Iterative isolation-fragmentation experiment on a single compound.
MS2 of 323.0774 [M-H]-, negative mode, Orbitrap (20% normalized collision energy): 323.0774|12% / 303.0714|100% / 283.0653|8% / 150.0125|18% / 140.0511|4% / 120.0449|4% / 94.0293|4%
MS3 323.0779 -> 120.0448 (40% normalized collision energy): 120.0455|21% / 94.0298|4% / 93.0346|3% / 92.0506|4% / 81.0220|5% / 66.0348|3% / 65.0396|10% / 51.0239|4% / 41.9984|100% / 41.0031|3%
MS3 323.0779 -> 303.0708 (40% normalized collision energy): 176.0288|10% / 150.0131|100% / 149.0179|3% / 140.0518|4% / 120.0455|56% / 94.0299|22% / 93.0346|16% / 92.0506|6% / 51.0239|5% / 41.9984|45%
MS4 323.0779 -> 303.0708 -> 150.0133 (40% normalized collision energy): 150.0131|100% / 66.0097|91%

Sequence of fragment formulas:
C14H13F2N4OS- -(C7H7F2N3S)-> C7H6NO-
C14H13F2N4OS- -(FH)-> C14H12FN4OS- -(C8H8FNO)-> C6H4N3S-
Formula: C14H14F2N4OS
Smiles: O=C(NC1CN(c2ncnc3ccsc23)C1)C1CC(F)(F)C1
